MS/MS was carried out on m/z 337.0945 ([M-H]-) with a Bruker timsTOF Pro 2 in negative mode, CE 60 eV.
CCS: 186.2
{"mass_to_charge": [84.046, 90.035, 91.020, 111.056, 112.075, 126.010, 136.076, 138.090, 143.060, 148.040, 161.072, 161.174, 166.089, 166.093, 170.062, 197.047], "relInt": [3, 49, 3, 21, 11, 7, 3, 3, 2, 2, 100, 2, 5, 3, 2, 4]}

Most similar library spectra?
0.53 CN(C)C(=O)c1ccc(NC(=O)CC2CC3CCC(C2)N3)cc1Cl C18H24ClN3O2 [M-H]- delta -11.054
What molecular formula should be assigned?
C16H19ClN2O4
Assigned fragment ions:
112.075 C6H10NO-, 111.056 C5H7N2O-, 90.035 C6H4N-
Substructures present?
carboxylic acid; amide; benzene ring; aryl chloride
What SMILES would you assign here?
c1cc(Cl)c(C(=O)O)cc1NC(=O)C(C)NC(=O)C1CCCC1
What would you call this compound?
2-chloro-5-[2-(cyclopentylformamido)propanamido]benzoic acid
